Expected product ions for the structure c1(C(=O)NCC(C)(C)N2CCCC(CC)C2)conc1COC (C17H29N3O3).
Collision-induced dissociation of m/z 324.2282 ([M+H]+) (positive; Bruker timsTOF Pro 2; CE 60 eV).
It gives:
strong (>30%): 82.030 [C4H4NO+] 114.129 [C7H16N+]
medium (5-30%): 80.050 [C5H6N+] 84.082 [C5H10N+] 94.066 [C6H8N+] 95.025 [C4H3N2O+] 97.102 [C7H13+] 110.024 [C5H4NO2+] 121.077 [C7H9N2+] 122.060 [C7H8NO+] 149.071 [C8H9N2O+] 179.082 [C9H11N2O2+]
